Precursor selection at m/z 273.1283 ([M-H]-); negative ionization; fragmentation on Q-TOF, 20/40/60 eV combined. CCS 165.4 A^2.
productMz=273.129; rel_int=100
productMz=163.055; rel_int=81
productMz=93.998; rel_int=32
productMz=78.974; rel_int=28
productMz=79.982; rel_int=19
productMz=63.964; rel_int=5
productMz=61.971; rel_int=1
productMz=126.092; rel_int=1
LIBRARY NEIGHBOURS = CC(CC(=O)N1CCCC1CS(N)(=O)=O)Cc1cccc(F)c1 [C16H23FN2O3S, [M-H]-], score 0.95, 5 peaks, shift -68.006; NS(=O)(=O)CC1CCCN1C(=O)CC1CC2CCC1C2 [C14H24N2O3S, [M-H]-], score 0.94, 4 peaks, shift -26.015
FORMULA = C12H22N2O3S
FRAGMENTS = 163.055 C5H11N2O2S-, 93.998 CH4NO2S-, 78.974 HNO2S-
SMILES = NS(=O)(=O)CC1CCCN1C(=O)C1CCCCC1
